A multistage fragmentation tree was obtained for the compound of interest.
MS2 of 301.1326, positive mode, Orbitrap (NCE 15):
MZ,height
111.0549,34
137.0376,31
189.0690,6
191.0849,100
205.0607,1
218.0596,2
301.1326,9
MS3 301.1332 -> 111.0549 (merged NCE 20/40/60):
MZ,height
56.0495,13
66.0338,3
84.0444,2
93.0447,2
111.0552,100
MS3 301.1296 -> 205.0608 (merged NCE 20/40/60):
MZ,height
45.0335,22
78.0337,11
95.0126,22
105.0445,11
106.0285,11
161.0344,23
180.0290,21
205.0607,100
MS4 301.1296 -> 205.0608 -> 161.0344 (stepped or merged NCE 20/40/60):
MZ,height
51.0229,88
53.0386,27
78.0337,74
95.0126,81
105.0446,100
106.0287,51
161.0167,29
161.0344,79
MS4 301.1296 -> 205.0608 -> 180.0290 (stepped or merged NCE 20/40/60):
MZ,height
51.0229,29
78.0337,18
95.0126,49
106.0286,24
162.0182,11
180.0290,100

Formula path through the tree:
C12H21N4O3S+ -(C7H14N2O2S)-> C5H7N2O+
Adduct	[M+H]+
Formula	C12H20N4O3S
Smiles	Cc1cnc(OC2CCN(S(=O)(=O)N(C)C)CC2)nc1
